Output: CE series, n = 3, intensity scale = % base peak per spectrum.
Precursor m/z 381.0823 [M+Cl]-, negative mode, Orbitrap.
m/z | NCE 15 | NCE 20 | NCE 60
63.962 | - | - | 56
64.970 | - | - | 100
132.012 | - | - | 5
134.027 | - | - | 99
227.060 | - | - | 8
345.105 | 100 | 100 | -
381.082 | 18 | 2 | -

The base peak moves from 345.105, C13H21N4O3S2-, at the lowest energy to 64.970, HO2S-, at the highest.
Fragments	345.105 C13H21N4O3S2-, 134.027 C4H8NO2S-, 64.970 HO2S-, 63.962 O2S-
Formula	C13H22N4O3S2
Smiles	OC(C)(CNc1ccc(S(=O)(=O)NCC2CC2)nn1)CSC
